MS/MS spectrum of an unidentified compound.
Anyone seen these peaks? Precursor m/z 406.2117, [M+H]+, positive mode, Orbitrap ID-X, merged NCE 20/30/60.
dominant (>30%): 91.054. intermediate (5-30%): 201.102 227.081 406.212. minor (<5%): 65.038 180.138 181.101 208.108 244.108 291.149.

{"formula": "C24H27N3O3", "groups": "urea, benzene ring, pyridine", "smiles": "N(C(=O)NC(C)(C)COCc1ccccc1)c1ccc(=O)n(Cc2ccccc2)c1"}
